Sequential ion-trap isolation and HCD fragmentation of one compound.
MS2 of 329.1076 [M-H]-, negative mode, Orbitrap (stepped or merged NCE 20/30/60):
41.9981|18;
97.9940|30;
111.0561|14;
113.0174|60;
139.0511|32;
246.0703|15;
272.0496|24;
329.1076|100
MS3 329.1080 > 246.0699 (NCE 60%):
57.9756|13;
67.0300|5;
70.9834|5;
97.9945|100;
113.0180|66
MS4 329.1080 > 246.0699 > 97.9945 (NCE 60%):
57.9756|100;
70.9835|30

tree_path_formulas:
C16H17N4O2S- -(C4H5NO)-> C12H12N3OS- -(C9H10NO)-> C3H2N2S-
Q: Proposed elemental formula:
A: C16H18N4O2S
Q: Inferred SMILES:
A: C=CCNC(=O)CNC(=O)c1cccc(-n2ccnc2SC)c1
Q: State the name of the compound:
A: 2-({3-[2-(methylsulfanyl)-1H-imidazol-1-yl]phenyl}formamido)-N-(prop-2-en-1-yl)acetamide
